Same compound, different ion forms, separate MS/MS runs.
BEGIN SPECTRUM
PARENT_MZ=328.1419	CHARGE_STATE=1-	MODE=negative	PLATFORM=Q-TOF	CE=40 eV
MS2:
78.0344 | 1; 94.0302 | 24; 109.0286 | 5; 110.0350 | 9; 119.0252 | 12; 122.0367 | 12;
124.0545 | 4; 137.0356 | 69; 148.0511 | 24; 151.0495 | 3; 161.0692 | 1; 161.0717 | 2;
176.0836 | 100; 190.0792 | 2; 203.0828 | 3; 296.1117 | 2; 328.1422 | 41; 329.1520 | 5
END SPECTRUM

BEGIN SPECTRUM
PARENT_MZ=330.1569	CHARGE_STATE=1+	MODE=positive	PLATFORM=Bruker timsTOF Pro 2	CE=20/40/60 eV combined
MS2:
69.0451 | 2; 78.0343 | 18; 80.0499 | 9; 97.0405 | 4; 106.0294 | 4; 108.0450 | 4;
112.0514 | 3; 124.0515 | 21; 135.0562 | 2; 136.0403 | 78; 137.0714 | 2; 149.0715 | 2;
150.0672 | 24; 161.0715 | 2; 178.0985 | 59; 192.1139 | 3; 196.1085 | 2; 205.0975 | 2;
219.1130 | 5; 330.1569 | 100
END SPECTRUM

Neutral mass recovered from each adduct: 329.1492 from 328.1419 as [M-H]-, 329.1496 from 330.1569 as [M+H]+.
Formula: C16H19N5O3
Fragments: from the [M+H]+ precursor, 178.0985 C9H12N3O+; 150.0672 C7H8N3O+; 136.0403 C7H6NO2+; 124.0515 C5H6N3O+; 78.0343 C5H4N+
Smiles: COc1ncccc1C(=O)NC1CCCN(c2ncc[nH]c2=O)C1
